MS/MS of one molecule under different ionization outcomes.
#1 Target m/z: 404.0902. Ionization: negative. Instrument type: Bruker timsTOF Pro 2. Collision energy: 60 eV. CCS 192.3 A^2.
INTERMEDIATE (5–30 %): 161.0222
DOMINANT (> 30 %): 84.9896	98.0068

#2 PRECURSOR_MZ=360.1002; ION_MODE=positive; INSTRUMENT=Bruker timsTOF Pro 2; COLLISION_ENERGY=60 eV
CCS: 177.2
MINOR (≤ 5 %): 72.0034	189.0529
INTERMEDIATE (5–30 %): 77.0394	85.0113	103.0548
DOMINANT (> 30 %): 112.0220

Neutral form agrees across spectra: 359.0920 from 404.0902 as [M+HCOO]-, 359.0929 from 360.1002 as [M+H]+.
Formula: C15H16F3N3O2S
Fragments: from the [M+HCOO]- precursor, 161.0222 C7H4F3O-; 98.0068 C4H4NS-; 84.9896 CF3O-
Smiles: Cc1cnc(CNC(=O)NC(C)c2ccc(OC(F)(F)F)cc2)s1
